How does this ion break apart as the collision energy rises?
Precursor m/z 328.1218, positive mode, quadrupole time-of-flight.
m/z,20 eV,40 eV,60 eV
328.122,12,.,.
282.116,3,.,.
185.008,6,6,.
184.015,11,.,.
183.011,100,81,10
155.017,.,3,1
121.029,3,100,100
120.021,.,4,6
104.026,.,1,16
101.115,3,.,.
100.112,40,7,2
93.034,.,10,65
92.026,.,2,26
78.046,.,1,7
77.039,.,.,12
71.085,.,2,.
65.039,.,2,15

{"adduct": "[M+H]+", "fragments": "183.011 C8H7O3S+, 104.026 C7H4O+, 100.112 C6H14N+, 93.034 C6H5O+, 77.039 C6H5+, 65.039 C5H5+", "formula": "C15H21NO5S", "smiles": "CC(C)(C)CN(CC(=O)O)C(=O)c1ccc(S(C)(=O)=O)cc1"}
